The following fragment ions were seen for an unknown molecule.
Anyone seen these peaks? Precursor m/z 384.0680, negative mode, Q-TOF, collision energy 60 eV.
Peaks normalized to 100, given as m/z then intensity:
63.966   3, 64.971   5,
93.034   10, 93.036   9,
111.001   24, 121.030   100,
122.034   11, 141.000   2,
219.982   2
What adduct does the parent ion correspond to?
[M-H]-
Determine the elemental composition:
C17H20ClNO5S
What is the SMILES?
COc1ccc(CCNS(=O)(=O)c2cc(Cl)ccc2OC)cc1OC
Annotated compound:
5-chloro-N-[2-(3,4-dimethoxyphenyl)ethyl]-2-methoxybenzene-1-sulfonamide
